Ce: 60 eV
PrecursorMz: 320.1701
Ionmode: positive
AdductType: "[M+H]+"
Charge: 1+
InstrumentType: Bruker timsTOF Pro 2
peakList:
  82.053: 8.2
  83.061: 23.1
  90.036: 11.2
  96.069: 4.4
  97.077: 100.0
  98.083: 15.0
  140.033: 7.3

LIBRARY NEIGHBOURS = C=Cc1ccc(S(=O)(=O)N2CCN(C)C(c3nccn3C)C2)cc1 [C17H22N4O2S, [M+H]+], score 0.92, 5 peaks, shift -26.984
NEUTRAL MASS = 319.1620
CANDIDATE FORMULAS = C13H20F3N5O (+2.6 ppm), C15H29NO2S2 (-3.6 ppm), C13H23F2N5S (-4.4 ppm), C12H24F3NO5 (+6.8 ppm), C13H26ClN5S (+9.6 ppm); 21 CHNOPSFCl formulas within 10 ppm
FORMULA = C13H20F3N5O
PRECURSOR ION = C13H21F3N5O+
RDBE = 5
SMILES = CN(CC(F)(F)F)C(=O)N1CCN(C)C(c2nccn2C)C1
